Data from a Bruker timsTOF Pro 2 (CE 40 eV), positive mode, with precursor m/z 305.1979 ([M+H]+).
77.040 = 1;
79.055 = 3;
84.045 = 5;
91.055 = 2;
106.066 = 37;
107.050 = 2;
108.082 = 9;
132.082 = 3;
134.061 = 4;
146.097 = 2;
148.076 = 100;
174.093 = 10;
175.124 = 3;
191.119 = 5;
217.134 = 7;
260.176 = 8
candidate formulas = C16H24N4O2 (+2.3 ppm), C16H32OS2 (+3.8 ppm), C9H21FN10O (+7.4 ppm); 12 CHNOPSFCl formulas within 10 ppm
formula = C16H24N4O2
groups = amide; primary amine; tertiary amine; benzene ring; pyrrolidine
smiles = CC(N)CC(=O)Nc1cccc(CN2CCCC2C(N)=O)c1
name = 1-{[3-(3-aminobutanamido)phenyl]methyl}pyrrolidine-2-carboxamide
